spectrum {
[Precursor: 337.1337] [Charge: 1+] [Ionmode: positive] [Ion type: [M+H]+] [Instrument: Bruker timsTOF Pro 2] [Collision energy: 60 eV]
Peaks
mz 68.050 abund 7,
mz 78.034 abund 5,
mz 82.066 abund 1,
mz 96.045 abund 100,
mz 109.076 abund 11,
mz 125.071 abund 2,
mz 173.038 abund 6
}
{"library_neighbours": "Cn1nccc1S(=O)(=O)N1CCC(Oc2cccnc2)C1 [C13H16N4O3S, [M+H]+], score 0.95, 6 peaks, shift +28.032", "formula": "C15H20N4O3S", "fragments": "109.076 C6H9N2+, 96.045 C5H6NO+, 68.050 C4H6N+", "smiles": "Cc1nn(C)c(C)c1S(=O)(=O)N1CCC(Oc2cccnc2)C1", "name": "3-({1-[(1,3,5-trimethyl-1H-pyrazol-4-yl)sulfonyl]pyrrolidin-3-yl}oxy)pyridine"}
